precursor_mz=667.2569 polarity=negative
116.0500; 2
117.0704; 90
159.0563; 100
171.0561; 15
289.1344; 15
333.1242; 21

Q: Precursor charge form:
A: [2M-H]-
Q: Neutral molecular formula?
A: C20H18N2O3
Q: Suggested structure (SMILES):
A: N#CCc1cccc(C(=O)N2CC(C(=O)O)C(c3ccccc3)C2)c1
Q: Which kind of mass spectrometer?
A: Bruker timsTOF Pro 2
Q: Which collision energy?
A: 60 eV
Q: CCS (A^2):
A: 253.2
